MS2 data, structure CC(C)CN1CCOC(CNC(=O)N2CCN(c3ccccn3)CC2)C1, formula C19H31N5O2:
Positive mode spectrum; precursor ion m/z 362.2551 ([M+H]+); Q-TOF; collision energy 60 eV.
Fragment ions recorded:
above 30% of base peak: 121.076 [C7H9N2+]; 98.060 [C5H8NO+]; 143.082 [C6H11N2O2+]; 78.034 [C5H4N+]
5-30%: 199.144 [C10H19N2O2+]; 147.092 [C9H11N2+]; 154.123 [C9H16NO+]; 148.089 [C8H10N3+]; 119.062 [C7H7N2+]; 100.077 [C5H10NO+]; 94.066 [C6H8N+]; 74.060 [C3H8NO+]; 156.140 [C9H18NO+]
below 5%: 190.097 [C10H12N3O+]; 82.066 [C5H8N+]; 70.066 [C4H8N+]
Ion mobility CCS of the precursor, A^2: 188.4
